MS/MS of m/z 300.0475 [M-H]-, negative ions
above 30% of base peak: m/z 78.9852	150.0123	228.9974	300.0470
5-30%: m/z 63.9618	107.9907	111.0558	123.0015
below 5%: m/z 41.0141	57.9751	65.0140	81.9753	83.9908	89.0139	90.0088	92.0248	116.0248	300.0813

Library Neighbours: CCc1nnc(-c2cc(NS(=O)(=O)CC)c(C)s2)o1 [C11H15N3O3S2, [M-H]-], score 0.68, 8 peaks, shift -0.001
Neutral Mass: 301.0555
Formula: C11H15N3O3S2
Rdbe: 6
Groups: sulfonamide, thiophene
Name: N-{2-METHYL-5-[5-(PROPAN-2-YL)-1,3,4-OXADIAZOL-2-YL]THIOPHEN-3-YL}METHANESULFONAMIDE
Smiles: n1nc(-c2cc(NS(C)(=O)=O)c(C)s2)oc1C(C)C
Instrument: Orbitrap ID-X
Collision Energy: NCE 20/30/60 merged
